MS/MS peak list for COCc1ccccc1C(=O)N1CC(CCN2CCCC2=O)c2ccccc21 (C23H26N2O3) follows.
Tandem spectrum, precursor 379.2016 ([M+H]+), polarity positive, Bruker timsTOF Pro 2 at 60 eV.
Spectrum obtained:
mz 91.0550 intensity 100; mz 119.0498 intensity 78; mz 149.0607 intensity 66; mz 216.0813 intensity 5; mz 217.0888 intensity 5;
mz 232.0765 intensity 5; mz 244.1124 intensity 6; mz 246.0918 intensity 6
